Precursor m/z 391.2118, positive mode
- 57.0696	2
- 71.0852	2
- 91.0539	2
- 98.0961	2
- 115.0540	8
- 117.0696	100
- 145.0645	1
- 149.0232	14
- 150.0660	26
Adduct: [M+H]+
Candidate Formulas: C22H30O6 (+0.7 ppm), C10H31ClN10O2S (+1.2 ppm), C23H34OS2 (-1.5 ppm), C23H26N4O2 (-2.7 ppm); 38 CHNOPSFCl formulas within 5 ppm
Formula: C23H26N4O2
Precursor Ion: C23H27N4O2+
Fragments: 150.0660 C7H8N3O+; 117.0696 C9H9+; 115.0540 C9H7+
Smiles: Cc1cn2nc(OCC3CCN(C(=O)C4(c5ccccc5)CC4)CC3)ccc2n1
Instrument: Orbitrap ID-X
Collision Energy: 60% (normalized)
